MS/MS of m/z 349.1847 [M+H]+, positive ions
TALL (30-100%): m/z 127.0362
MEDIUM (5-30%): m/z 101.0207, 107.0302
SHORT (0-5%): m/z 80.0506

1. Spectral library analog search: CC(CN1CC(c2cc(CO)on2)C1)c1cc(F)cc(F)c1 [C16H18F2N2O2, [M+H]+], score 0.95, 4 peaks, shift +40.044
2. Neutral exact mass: 348.1762
3. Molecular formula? C18H22F2N4O
4. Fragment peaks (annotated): 127.0362 C7H5F2+
5. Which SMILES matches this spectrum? c1cc(C(=O)N(CCN(C)C)Cc2ccc(F)c(F)c2)cc(NC)n1
6. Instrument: Bruker timsTOF Pro 2
7. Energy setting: 60 eV
8. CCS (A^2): 185.4
